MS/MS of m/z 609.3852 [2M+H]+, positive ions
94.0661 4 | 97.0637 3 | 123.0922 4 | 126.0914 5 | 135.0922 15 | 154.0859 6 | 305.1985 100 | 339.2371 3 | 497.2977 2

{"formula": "C16H24N4O2", "groups": "amide; secondary amine; pyrrolidine; pyrazole", "smiles": "C12(C(=O)NCc3cc(C4CC4)nn3C)CNCC1CCOC2", "instrument": "Bruker timsTOF Pro 2", "collision_energy": "20/40/60 eV combined", "ccs": "236.1"}
